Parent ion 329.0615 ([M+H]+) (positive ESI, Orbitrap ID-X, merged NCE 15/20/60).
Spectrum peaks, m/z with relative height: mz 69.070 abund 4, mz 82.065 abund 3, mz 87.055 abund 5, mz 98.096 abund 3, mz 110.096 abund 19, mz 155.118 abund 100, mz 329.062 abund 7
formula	C12H17BrN4O2
smiles	NC(=O)CN1CCC(COc2ncc(Br)cn2)CC1
